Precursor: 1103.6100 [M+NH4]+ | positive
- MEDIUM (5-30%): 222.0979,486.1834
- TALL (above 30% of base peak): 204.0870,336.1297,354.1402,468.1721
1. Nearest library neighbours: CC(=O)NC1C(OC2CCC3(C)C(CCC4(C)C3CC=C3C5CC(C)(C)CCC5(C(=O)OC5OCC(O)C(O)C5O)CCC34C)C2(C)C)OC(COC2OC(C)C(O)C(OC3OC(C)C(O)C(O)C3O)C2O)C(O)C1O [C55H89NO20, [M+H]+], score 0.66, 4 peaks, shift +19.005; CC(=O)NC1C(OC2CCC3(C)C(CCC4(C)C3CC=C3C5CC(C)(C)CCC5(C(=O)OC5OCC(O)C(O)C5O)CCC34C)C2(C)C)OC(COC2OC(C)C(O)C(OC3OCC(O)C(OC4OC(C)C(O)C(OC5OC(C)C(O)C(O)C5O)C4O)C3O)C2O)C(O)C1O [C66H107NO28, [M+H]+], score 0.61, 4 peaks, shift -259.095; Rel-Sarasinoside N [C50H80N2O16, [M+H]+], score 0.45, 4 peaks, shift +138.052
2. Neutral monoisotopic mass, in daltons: 1085.5771
3. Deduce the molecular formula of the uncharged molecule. C54H87NO21
4. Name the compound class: Prenol lipids / Terpene glycosides
5. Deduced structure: C1(OC2C(OCC3OC(OC4CCC5(C)C(CCC6(C)C5CC=C5C7CC(C)(C)CCC7(C(=O)OC7OC(CO)C(O)C(O)C7O)CCC56C)C4(C)C)C(NC(C)=O)C(O)C3O)OCC(O)C2O)OCC(O)C(O)C1O
6. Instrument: Orbitrap ID-X
7. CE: NCE 15%
